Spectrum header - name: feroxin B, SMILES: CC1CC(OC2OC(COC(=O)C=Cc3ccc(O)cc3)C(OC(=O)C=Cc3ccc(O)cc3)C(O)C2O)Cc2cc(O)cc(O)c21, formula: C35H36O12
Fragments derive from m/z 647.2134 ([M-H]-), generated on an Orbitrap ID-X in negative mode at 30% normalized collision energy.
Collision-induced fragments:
S (30-100%): [145.0293 [C9H5O2-]	163.0399 [C9H7O3-]	175.0761 [C11H11O2-]	187.0396 [C11H7O3-]	205.0499 [C11H9O4-]	235.0603 [C12H11O5-]	265.0705 [C13H13O6-]]
M (5-30%): [119.0501 [C8H7O-]	161.0608 [C10H9O2-]	217.0502 [C12H9O4-]	229.0499 [C13H9O4-]	307.0806 [C15H15O7-]]
